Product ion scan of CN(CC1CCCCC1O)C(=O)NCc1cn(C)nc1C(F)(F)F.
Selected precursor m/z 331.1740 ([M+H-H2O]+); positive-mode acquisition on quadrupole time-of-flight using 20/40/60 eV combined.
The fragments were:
    67.0545 → 6 "C5H7+"
    91.0567 → 4
    93.0706 → 5
    95.0853 → 30 "C7H11+"
    126.1286 → 61 "C8H16N+"
    140.0617 → 9 "C6H7FN3+"
    145.0560 → 3 "C6H7F2N2+"
    152.1072 → 13 "C9H14NO+"
    163.0489 → 66 "C6H6F3N2+"
    181.1322 → 10 "C10H17N2O+"
    311.1687 → 17 "C15H21F2N4O+"
    331.1746 → 100 "C15H22F3N4O+"
CCS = 172.0
